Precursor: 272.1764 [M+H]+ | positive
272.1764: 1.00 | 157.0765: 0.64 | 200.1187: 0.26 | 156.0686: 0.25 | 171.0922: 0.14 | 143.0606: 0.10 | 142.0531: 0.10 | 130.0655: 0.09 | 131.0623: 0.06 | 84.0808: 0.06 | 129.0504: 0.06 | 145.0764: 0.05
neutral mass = 271.1685
formula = C16H21N3O
smiles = Cc1nc2ccccc2nc1CN1CCOCC1(C)C
instrument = Bruker timsTOF Pro 2
collision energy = stepped 20/40/60 eV
ccs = 164.8
